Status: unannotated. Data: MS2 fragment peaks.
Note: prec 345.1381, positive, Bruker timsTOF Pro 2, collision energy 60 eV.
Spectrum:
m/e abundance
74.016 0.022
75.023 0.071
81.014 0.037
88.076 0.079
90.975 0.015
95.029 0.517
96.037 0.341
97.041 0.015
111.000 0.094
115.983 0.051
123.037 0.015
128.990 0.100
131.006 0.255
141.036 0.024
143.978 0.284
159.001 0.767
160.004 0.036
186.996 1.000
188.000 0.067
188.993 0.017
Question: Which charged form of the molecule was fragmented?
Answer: [M+H]+
Question: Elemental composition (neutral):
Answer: C16H22ClFN2O3
Question: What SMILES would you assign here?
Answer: COc1cc(Cl)c(F)c(C(=O)NCC(C)(C)N2CCOCC2)c1
Question: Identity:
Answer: 3-chloro-2-fluoro-5-methoxy-N-[2-methyl-2-(morpholin-4-yl)propyl]benzamide
